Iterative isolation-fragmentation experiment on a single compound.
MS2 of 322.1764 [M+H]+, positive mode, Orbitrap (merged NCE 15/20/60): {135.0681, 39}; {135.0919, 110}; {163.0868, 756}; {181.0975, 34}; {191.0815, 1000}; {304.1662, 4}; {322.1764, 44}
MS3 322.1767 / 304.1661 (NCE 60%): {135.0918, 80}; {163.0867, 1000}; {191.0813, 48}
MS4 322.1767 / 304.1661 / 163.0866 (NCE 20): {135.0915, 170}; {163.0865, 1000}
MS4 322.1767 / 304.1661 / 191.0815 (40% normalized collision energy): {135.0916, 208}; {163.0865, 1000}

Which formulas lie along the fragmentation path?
C16H24N3O4+, minus H2O gives C16H22N3O3+, minus C7H11NO2 gives C9H11N2O+
C16H24N3O4+, minus H2O gives C16H22N3O3+, minus C6H11NO gives C10H11N2O2+
Give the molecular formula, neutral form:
C16H23N3O4
Structure, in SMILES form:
O=C(Cn1nc2c(cc1=O)CCCC2)NC(C(=O)O)C(C)CC
